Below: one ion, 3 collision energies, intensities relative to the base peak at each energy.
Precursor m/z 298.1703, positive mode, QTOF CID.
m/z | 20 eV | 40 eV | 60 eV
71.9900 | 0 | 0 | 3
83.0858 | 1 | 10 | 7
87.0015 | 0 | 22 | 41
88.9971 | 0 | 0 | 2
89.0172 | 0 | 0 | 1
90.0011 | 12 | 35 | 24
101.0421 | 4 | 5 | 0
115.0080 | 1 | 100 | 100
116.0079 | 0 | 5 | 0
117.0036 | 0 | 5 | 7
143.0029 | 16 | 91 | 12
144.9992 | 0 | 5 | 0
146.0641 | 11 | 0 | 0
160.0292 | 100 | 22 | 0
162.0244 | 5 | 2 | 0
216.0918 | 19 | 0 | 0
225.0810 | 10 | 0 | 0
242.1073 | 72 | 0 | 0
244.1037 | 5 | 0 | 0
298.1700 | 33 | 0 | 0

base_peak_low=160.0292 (C3H6N5OS+); base_peak_high=115.0080 (C2H3N4S+)
1. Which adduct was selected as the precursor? [M+H]+
2. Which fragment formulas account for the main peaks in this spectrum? 242.1073 C9H16N5OS+, 225.0810 C9H13N4OS+, 216.0918 C7H14N5OS+, 160.0292 C3H6N5OS+, 146.0641 C6H12NOS+, 143.0029 C3H3N4OS+, 115.0080 C2H3N4S+, 90.0011 C2H4NOS+
3. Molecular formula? C13H23N5OS
4. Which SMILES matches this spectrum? CC(C)(C)NC(=O)CSc1nnnn1C1CCCCC1
